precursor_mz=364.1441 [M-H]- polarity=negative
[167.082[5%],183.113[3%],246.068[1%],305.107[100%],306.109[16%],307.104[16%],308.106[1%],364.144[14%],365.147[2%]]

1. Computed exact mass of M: 365.1506
2. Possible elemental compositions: C18H24ClN3O3 (+2.1 ppm), C10H21FN9O3P (+6.8 ppm), C11H20F5N5O3 (+7.5 ppm), C14H25F5NO2P (-8.0 ppm); 73 CHNOPSFCl formulas within 10 ppm
3. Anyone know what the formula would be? C18H24ClN3O3
4. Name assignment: 1-[3-(4-chlorophenyl)-3-acetamidopropanamido]-N-methylcyclopentane-1-carboxamide
5. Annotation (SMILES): CNC(=O)C1(NC(=O)CC(NC(C)=O)c2ccc(Cl)cc2)CCCC1
6. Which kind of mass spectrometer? Bruker timsTOF Pro 2
7. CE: 20 eV
8. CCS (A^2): 187.0
